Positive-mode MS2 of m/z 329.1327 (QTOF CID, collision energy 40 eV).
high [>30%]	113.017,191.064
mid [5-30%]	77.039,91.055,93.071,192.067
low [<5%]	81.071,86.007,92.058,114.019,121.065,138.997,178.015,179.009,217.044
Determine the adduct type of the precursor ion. [M+H]+
Formula: C18H20N2O2S
Structural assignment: O=C(Nc1nc(Cc2ccccc2)cs1)C1CC12CCOCC2
